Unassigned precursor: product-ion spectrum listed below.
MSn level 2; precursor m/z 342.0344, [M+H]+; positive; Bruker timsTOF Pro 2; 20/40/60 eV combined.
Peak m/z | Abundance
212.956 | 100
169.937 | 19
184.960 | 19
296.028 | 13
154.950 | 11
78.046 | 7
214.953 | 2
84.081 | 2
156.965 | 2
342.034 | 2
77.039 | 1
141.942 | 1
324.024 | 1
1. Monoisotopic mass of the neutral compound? 341.0263
2. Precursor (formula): C14H17BrNO4+
3. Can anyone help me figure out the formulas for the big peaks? 296.028 C13H15BrNO2+, 212.956 C8H6BrO2+, 184.960 C7H6BrO+, 169.937 C6H3BrO+, 154.950 C6H4Br+
4. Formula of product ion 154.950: C6H4Br+
5. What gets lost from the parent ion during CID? CH2O2 (formic acid (or H2O + CO)) to 296.028
6. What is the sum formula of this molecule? C14H16BrNO4
7. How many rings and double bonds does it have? 7
8. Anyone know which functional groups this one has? carboxylic acid; amide; methoxy; benzene ring; aryl bromide
9. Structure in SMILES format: c1(OC)ccc(Br)c(C(=O)NC2(C(=O)O)CCCC2)c1
